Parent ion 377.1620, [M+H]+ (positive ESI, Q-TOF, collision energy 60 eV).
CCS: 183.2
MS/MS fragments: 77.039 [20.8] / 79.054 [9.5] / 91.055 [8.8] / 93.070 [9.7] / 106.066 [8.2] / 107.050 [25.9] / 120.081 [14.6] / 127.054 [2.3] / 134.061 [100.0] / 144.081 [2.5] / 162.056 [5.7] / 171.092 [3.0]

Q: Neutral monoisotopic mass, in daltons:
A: 376.1535
Q: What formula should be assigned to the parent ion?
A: C21H21N4O3+
Q: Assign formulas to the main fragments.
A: 134.061 C8H8NO+, 120.081 C8H10N+, 107.050 C7H7O+, 106.066 C7H8N+, 93.070 C7H9+, 91.055 C7H7+, 79.054 C6H7+, 77.039 C6H5+
Q: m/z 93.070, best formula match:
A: C7H9+
Q: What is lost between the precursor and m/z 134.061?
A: C13H13N3O2
Q: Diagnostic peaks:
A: 91.055 = benzyl/tropylium, 77.039 = phenyl
Q: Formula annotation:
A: C21H20N4O3
Q: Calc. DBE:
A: 14
Q: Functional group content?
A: amide, lactam, benzene ring, pyrazole
Q: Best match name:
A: 2-(3-oxo-3,4-dihydro-2H-1,4-benzoxazin-4-yl)-N-({2-[(1H-pyrazol-1-yl)methyl]phenyl}methyl)acetamide
Q: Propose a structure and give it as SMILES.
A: O=C(CN1C(=O)COc2ccccc21)NCc1ccccc1Cn1cccn1
